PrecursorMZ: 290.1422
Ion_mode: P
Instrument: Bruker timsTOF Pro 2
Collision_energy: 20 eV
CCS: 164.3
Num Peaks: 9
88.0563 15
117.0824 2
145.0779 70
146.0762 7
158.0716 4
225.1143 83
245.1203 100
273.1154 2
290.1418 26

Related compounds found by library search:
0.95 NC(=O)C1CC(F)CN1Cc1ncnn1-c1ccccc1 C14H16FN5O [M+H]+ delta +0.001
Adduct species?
[M+H]+
Monoisotopic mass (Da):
289.1339
What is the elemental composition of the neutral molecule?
C14H16FN5O
Exercise: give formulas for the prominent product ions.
245.1203 C13H14FN4+; 158.0716 C9H8N3+; 145.0779 C6H10FN2O+; 88.0563 C4H7FN+
Double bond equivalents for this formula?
9
Candidate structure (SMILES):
NC(=O)C1CC(F)CN1Cc1nncn1-c1ccccc1
